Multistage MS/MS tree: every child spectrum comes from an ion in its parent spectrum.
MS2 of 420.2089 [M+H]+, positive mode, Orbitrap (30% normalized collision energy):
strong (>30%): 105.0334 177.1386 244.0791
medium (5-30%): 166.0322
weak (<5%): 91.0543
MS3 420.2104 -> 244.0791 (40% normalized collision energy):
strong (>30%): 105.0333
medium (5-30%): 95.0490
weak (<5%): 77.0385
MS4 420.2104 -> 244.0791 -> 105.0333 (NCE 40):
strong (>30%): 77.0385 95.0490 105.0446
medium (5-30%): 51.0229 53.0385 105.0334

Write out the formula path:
C25H30N3OS+ -(C11H16N2)-> C14H14NOS+ -(C7H9NS)-> C7H5O+
Q: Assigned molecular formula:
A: C25H29N3OS
Q: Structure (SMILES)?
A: CCc1cc(CN2CCN(Cc3ccccc3)CC2)c(NC(=O)c2ccccc2)s1
